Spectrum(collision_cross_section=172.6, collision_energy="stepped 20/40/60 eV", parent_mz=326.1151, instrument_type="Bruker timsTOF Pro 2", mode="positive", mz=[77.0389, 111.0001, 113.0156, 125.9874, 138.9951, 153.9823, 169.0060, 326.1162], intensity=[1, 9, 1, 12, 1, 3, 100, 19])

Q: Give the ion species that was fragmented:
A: [M+H]+
Q: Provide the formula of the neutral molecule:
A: C16H20ClNO4
Q: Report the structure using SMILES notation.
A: COc1cc(Cl)ccc1C(=O)N1CCCC(CCC(=O)O)C1
